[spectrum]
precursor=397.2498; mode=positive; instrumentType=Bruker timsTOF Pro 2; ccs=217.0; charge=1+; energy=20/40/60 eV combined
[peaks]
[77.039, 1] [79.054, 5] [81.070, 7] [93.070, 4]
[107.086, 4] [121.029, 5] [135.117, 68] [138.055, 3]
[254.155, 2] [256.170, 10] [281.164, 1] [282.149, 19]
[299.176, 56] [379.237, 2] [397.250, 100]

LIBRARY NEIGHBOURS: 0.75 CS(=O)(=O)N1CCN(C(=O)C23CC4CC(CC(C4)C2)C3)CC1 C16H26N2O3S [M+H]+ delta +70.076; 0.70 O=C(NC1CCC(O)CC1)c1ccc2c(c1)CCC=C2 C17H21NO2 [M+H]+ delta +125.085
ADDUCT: [M+H]+
CANDIDATE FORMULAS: C19H35F3N2OS (+0.8 ppm), C14H30F6N6 (-2.8 ppm), C24H32N2O3 (+3.1 ppm), C21H36N2O3S (-5.4 ppm), C17H29FN8O2 (+7.0 ppm); 48 CHNOPSFCl formulas within 10 ppm
FORMULA: C24H32N2O3
GROUPS: amide; alcohol; benzene ring
NAME: N-{4-[(4-hydroxycyclohexyl)carbamoyl]phenyl}adamantane-1-carboxamide
SMILES: O=C(NC1CCC(O)CC1)c1ccc(NC(=O)C23CC4CC(CC(C4)C2)C3)cc1
